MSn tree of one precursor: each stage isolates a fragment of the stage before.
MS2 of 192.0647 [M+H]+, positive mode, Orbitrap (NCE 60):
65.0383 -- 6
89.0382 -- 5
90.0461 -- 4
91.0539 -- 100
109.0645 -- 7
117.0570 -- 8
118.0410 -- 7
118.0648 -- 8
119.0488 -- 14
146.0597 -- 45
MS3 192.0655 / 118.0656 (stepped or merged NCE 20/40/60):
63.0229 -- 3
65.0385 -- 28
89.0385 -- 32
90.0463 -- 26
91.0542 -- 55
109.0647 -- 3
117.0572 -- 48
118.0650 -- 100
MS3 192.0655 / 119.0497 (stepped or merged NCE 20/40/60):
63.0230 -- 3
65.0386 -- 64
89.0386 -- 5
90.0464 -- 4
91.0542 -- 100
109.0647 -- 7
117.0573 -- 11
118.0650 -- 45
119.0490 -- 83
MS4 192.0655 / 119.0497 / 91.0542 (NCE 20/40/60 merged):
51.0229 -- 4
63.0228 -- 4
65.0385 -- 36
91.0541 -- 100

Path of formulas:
C10H10NO3+, minus C2H2O3 gives C8H8N+
C10H10NO3+, minus C2H3NO2 gives C8H7O+, minus CO gives C7H7+
formula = C10H9NO3
smiles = O=C(O)CN1Cc2ccccc2C1=O
